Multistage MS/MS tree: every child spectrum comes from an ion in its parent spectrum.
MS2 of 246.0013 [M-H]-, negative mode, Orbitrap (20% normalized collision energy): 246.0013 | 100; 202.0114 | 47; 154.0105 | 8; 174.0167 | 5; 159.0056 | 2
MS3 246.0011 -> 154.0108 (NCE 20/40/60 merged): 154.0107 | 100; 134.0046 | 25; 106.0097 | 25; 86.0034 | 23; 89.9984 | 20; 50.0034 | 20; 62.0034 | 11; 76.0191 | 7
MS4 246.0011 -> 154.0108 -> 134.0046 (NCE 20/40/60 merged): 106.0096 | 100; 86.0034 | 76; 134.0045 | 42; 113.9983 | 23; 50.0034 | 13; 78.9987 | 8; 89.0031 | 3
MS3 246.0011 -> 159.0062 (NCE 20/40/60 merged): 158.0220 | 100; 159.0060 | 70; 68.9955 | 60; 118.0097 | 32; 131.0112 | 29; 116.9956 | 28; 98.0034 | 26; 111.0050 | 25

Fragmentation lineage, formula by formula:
C9H3F3NO4- -(C2HFO3)-> C7H2F2NO- -(FH)-> C7HFNO-
Formula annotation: C9H4F3NO4. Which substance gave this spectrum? 6-oxo-4-(trifluoromethyl)-6H,7H-furo[2,3-b]pyridine-2-carboxylic acid. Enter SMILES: O=C(O)c1cc2c(C(F)(F)F)cc(=O)[nH]c2o1.
